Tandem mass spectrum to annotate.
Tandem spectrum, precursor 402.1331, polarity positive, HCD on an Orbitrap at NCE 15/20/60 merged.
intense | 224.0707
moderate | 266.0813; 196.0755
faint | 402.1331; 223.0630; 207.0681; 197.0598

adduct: [M+H]+
neutral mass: 401.1263
formula: C24H19NO5
rdbe: 16
class: Phenol esters
smiles: CC(=O)Oc1ccc(C2(c3ccc(OC(C)=O)cc3)C(=O)Nc3ccccc32)cc1
name: Oxyphenisatin acetate
